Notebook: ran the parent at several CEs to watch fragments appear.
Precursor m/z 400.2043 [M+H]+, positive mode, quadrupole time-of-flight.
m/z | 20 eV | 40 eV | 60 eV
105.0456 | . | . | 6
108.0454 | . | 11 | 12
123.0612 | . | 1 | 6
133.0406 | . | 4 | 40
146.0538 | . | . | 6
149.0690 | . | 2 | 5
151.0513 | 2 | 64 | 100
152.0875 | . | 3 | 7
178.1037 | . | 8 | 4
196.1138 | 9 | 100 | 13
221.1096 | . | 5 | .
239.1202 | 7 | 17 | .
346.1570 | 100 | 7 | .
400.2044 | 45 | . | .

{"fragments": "346.1570 C18H21FN3O3+, 239.1202 C12H16FN2O2+, 196.1138 C11H15FNO+", "formula": "C22H26FN3O3", "name": "N-{[6-(cyclopropylmethoxy)pyridin-3-yl]methyl}-2-(4-fluoro-3-methylphenyl)morpholine-4-carboxamide", "smiles": "c1(C2CN(C(=O)NCc3ccc(OCC4CC4)nc3)CCO2)ccc(F)c(C)c1"}
